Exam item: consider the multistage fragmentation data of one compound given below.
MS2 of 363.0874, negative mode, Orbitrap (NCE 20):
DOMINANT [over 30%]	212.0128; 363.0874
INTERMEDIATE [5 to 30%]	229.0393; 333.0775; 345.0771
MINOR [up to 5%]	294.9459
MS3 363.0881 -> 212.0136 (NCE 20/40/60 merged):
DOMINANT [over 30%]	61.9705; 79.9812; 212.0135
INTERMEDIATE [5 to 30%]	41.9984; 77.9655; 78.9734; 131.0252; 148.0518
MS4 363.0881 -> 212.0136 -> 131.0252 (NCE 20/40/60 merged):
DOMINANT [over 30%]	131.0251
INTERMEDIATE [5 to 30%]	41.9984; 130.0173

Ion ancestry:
C14H15N6O4S- -(C7H9N3O)-> C7H6N3O3S- -(H3NO2S)-> C7H3N2O-
Selected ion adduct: [M-H]-
Which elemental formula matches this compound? C14H16N6O4S
Identify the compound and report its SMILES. O=c1[nH]c2ccc(S(=O)(=O)NCc3nc(C4CCCO4)n[nH]3)cc2[nH]1
Proper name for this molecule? 2-oxo-N-{[5-(oxolan-2-yl)-4H-1,2,4-triazol-3-yl]methyl}-2,3-dihydro-1H-1,3-benzodiazole-5-sulfonamide
